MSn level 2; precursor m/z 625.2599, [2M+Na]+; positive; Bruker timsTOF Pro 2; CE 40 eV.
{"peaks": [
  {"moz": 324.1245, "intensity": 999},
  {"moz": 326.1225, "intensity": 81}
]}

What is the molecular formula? C14H23NO4S
What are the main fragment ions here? 324.1245 C14H23NNaO4S+
